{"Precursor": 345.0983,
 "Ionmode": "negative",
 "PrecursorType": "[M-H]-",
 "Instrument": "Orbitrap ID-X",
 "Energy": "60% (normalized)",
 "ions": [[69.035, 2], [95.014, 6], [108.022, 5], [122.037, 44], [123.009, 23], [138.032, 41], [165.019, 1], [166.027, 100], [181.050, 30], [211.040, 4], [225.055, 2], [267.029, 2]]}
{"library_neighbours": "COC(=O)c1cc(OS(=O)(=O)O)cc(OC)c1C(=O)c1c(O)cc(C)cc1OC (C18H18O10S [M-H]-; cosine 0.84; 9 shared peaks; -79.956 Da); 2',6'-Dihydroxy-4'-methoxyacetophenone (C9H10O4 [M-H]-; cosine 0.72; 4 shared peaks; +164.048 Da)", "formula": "C18H18O7", "fragments": "181.050 C9H9O4-, 166.027 C8H6O4-, 138.032 C7H6O3-, 122.037 C7H6O2-", "class": "Benzenoids > Benzene and substituted derivatives > Benzophenones", "name": "Monomethylsulochrin", "smiles": "COC(=O)c1cc(O)cc(OC)c1C(=O)c1c(O)cc(C)cc1OC"}
